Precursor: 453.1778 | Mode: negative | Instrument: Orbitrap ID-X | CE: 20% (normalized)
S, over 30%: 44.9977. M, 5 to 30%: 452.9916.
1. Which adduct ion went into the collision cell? [M+HCOO]-
2. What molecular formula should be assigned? C22H24N4O4
3. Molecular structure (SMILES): COc1ccc(-c2noc(C3CCCN3C(=O)NCc3cccc(OC)c3)n2)cc1
4. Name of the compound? 2-[3-(4-METHOXYPHENYL)-1,2,4-OXADIAZOL-5-YL]-N-[(3-METHOXYPHENYL)METHYL]PYRROLIDINE-1-CARBOXAMIDE
